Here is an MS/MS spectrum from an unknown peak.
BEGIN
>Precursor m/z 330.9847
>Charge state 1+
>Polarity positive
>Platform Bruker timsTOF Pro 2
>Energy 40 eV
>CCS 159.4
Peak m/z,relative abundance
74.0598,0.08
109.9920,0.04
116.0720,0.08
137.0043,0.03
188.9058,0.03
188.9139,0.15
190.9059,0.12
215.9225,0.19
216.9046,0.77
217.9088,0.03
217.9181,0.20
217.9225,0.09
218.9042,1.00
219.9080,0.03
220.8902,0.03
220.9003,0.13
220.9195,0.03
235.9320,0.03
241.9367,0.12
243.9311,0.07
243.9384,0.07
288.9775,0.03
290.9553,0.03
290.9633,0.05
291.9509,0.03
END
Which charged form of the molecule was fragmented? [M+H]+. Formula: C12H12BrClN2O2. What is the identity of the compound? N-(1-acetylazetidin-3-yl)-3-bromo-2-chlorobenzamide. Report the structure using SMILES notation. N1(C(C)=O)CC(NC(=O)c2cccc(Br)c2Cl)C1.
